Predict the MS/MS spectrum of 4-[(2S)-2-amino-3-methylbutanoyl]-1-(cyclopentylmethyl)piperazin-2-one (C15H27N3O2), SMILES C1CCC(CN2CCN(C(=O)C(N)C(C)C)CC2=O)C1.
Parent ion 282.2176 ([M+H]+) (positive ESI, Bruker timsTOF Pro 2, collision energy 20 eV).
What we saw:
72.081: 36, 155.154: 4, 183.114: 12, 183.150: 100, 282.217: 27
Ion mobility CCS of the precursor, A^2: 174.5
